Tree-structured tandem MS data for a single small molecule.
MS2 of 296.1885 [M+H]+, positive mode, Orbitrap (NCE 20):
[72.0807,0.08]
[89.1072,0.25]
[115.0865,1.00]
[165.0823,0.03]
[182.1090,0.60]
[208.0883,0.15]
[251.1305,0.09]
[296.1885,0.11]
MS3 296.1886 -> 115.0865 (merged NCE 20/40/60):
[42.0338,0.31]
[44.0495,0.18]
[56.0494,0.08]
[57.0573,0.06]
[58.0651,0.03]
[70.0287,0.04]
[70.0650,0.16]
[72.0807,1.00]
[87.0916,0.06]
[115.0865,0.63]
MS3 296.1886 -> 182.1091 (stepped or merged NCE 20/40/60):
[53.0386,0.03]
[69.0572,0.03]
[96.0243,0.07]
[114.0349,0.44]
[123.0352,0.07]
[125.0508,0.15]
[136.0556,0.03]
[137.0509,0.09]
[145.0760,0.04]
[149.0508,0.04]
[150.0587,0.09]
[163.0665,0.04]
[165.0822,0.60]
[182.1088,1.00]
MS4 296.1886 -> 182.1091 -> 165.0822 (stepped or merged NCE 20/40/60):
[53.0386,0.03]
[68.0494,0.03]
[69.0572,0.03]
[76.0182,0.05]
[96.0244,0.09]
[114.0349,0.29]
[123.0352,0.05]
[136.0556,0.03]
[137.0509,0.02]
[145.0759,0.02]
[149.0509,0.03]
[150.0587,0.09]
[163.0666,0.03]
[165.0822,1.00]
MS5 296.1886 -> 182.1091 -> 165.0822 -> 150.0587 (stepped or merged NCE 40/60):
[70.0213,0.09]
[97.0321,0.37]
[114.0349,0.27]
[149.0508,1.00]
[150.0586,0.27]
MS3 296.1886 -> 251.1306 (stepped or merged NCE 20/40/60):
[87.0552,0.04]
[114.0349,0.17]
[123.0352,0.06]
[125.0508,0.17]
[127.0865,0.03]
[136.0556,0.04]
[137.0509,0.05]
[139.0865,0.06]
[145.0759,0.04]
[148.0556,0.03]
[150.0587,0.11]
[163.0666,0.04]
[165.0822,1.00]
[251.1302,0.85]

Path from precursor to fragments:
C14H23FN5O+ -(C9H12FN3)-> C5H11N2O+
C14H23FN5O+ -(C5H10N2O)-> C9H13FN3+ -(H3N)-> C9H10FN2+ -(CH3)-> C8H7FN2+
C14H23FN5O+ -(C2H7N)-> C12H16FN4O+
1. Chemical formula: C14H22FN5O
2. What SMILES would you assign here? CN(C)CCNC(=O)NC1CCN(c2ncccc2F)C1
